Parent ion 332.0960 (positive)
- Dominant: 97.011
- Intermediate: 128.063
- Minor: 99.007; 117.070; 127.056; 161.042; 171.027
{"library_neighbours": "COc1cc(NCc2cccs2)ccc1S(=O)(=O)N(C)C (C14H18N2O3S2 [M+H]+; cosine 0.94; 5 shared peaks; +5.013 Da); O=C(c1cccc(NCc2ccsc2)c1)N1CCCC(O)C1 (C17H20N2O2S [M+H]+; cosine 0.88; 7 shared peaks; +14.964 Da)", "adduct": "[M+H-NH3]+", "formula": "C17H20N2O4S", "smiles": "COCC(C)(NC(=O)c1cccc(OCc2cccs2)c1)C(N)=O", "instrument": "Bruker timsTOF Pro 2", "collision_energy": "60 eV", "ccs": "176.2"}
